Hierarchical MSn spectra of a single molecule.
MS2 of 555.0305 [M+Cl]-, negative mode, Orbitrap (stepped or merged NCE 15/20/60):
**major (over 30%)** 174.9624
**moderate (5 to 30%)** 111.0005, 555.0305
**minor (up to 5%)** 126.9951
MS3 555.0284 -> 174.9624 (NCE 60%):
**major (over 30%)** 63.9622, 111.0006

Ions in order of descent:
C20H17Cl2F4N4O4S- -(C14H13ClF4N4O2)-> C6H4ClO2S-
Provide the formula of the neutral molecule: C20H17ClF4N4O4S. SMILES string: NC(=O)C(CCC(F)(F)F)N(Cc1ccc(-c2ncon2)cc1F)S(=O)(=O)c1ccc(Cl)cc1. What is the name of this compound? Avagacestat.
